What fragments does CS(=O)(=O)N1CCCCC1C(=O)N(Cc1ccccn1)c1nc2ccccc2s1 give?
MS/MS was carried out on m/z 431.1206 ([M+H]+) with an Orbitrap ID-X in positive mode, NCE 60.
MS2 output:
[56.0494(3), 83.0729(5), 84.0807(74), 108.0113(2), 110.0600(5), 162.0583(100), 225.0482(10), 242.0747(15)]
